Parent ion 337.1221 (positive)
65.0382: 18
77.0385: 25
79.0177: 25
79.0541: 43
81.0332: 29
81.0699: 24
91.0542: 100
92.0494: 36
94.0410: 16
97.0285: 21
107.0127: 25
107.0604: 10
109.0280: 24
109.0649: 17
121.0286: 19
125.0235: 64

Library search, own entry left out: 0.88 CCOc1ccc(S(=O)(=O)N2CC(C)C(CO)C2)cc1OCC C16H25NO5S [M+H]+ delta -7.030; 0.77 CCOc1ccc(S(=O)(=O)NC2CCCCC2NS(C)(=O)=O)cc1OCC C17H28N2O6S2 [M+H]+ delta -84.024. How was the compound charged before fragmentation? [M+H]+. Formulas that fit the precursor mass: C9H20N8O2S2 (-0.7 ppm), C16H20N2O4S (+1.3 ppm), C15H25ClO4S (-4.1 ppm), C16H21ClN4S (-8.1 ppm); 76 CHNOPSFCl formulas within 10 ppm. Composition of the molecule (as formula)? C16H20N2O4S. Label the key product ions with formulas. 109.0649 C7H9O+; 107.0604 C6H7N2+; 92.0494 C6H6N+; 91.0542 C7H7+; 77.0385 C6H5+. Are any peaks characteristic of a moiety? 77.0385 = phenyl. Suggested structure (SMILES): CCOc1ccc(S(=O)(=O)NCc2ccccn2)cc1OCC. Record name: 3,4-diethoxy-N-[(pyridin-2-yl)methyl]benzene-1-sulfonamide. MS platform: Bruker timsTOF Pro 2. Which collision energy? 60 eV. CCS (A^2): 184.1.
